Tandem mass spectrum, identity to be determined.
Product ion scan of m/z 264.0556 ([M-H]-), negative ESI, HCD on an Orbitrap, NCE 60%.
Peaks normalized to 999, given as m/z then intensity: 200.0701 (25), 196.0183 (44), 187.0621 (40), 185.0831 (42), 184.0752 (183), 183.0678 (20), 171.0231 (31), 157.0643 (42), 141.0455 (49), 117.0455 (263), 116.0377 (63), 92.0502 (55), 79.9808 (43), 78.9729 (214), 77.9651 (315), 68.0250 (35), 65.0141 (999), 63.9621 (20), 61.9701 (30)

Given [M-H]-, one obtains M = 264.0556 + 1.0073 = 265.0629 Da.
My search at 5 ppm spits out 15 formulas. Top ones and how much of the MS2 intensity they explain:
C10H11N5O2S -1.8 ppm, 100%
C10H8F5N3 -3.6 ppm, 61%
C12H12ClN3O2 +4.0 ppm, 60%
C11H12N3O3P +4.7 ppm, 60%
C10H8F5N3 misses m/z 77.9651; C10H11N5O2S gets it as NO2S-.
Since C10H11N5O2S explains more fragment intensity than any rival, it was chosen (-1.8 ppm, RDBE 8).
Breaking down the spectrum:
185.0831 C10H9N4-, loss of HNO2S
184.0752 C10H8N4-, loss of H2NO2S
171.0231 C6H7N2O2S-, loss of C4H3N3
92.0502 C6H6N-, loss of C4H4N4O2S
79.9808 H2NO2S-, loss of C10H8N4
78.9729 HNO2S-, loss of C10H9N4
77.9651 NO2S-, loss of C10H10N4
Class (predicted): Benzenoids > Benzene and substituted derivatives > Benzenesulfonamides
What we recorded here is 4-[(6-AMINO-4-PYRIMIDINYL)AMINO]BENZENESULFONAMIDE, with formula C10H11N5O2S and SMILES Nc1cc(Nc2ccc(S(N)(=O)=O)cc2)ncn1.
